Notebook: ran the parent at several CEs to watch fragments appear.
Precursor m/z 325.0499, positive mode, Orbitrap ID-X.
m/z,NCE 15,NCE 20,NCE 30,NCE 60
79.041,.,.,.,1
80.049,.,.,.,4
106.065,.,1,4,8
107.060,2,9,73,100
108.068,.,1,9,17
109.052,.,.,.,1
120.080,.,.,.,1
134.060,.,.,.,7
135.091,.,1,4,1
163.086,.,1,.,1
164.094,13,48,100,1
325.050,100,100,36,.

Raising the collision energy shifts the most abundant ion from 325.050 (C15H15Cl2N2O2+) to 107.060 (C6H7N2+).
ADDUCT: [M+H]+
FORMULA: C15H14Cl2N2O2
SMILES: CC(Oc1ccc(Cl)cc1Cl)C(=O)NCc1ccncc1
